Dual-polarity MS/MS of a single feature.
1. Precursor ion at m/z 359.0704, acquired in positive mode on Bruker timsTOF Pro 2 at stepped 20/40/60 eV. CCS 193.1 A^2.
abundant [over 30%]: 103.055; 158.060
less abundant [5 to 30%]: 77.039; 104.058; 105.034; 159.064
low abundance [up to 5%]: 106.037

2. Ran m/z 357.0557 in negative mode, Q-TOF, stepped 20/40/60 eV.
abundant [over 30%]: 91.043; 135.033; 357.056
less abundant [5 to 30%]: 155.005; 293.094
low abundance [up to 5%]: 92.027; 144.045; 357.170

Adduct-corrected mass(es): 358.0631 from 359.0704 as [M+H]+, 358.0630 from 357.0557 as [M-H]-.
- Elemental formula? C17H14N2O5S
- Fragment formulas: from the [M-H]- precursor, 155.005 C6H5NO2S-
- Resolved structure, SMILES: NS(=O)(=O)c1ccc(C(=O)OCc2ncc(-c3ccccc3)o2)cc1
- What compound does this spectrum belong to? (5-phenyl-1,3-oxazol-2-yl)methyl 4-sulfamoylbenzoate
